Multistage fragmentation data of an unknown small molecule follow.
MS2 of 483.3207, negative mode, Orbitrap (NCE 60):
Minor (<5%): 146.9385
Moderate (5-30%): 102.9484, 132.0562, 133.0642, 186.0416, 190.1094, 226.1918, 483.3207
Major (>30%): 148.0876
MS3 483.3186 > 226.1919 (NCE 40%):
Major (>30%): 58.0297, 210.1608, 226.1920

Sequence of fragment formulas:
C25H39N8O2- -(C13H15N5O)-> C12H24N3O-
Which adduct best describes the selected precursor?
[M-H]-
MolecularFormula:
C25H40N8O2
In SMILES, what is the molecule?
CC(=O)NC1CC(NC(C)(C)C)CCC1N1CCC(Nc2ncnc3cc(C(C)(C)C)nn23)C1=O
